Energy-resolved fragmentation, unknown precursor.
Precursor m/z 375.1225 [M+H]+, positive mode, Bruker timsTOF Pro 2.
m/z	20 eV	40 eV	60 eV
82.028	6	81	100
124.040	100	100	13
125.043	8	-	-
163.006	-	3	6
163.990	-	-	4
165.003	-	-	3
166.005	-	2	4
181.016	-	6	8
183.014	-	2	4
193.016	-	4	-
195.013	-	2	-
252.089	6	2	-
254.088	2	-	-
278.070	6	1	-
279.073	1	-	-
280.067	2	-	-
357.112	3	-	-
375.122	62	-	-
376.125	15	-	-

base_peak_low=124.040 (C6H6NO2+); base_peak_high=82.028 (C4H4NO+)
- Assign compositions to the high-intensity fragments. 124.040 C6H6NO2+; 82.028 C4H4NO+
- Formula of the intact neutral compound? C18H19ClN4O3
- Structure, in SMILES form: CCCN(Cc1nc2cc(Cl)ccc2c(=O)[nH]1)C(=O)c1c(C)noc1C
